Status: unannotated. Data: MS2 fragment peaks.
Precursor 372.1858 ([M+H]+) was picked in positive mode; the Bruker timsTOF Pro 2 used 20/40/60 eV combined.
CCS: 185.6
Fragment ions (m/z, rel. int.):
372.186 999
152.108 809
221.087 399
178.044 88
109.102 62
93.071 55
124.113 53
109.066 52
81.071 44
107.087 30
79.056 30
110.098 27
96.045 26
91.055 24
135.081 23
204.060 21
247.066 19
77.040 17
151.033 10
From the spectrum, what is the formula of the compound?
C19H25N5OS
Which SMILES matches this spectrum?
c1cc2c(N3CCN(C(=O)CC4CC5CCC(C4)N5)CC3)ncnc2s1
Identify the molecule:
2-{8-azabicyclo[3.2.1]octan-3-yl}-1-(4-{thieno[2,3-d]pyrimidin-4-yl}piperazin-1-yl)ethan-1-one
